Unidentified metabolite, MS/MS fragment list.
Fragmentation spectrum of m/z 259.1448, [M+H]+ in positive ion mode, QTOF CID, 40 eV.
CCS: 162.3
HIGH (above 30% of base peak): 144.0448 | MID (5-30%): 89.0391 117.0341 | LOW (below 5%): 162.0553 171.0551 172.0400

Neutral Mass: 258.1368
Formula: C15H18N2O2
Groups: amide, benzene ring, pyridine
Smiles: c1cccc2c(=O)[nH]c(C(=O)NCC(C)(C)C)cc12
